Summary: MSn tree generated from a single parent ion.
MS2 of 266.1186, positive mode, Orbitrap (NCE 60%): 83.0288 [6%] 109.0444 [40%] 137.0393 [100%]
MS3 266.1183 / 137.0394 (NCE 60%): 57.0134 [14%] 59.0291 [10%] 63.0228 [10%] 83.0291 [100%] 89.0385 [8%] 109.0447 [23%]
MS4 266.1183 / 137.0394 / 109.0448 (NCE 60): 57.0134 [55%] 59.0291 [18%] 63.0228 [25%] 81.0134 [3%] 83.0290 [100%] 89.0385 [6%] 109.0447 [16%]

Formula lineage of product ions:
C14H17FNO3+, minus C6H11NO2 gives C8H6FO+, minus CO gives C7H6F+
PRECURSOR_TYPE:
[M+H]+
Proposed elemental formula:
C14H16FNO3
Compound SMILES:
Cc1ccc(C(=O)N2CCC(C)(C(=O)O)C2)c(F)c1
Title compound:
1-(2-fluoro-4-methylbenzoyl)-3-methylpyrrolidine-3-carboxylic acid
